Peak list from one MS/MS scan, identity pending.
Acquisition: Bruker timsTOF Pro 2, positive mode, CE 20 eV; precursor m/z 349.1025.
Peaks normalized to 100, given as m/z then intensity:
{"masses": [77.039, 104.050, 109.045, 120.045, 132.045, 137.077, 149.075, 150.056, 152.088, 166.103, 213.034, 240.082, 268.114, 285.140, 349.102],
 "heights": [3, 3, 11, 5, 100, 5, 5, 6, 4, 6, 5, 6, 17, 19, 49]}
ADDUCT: [M+H]+
FORMULA: C17H17FN2O3S
SMILES: O=S(=O)(Cc1noc2ccccc12)NCCCc1cccc(F)c1
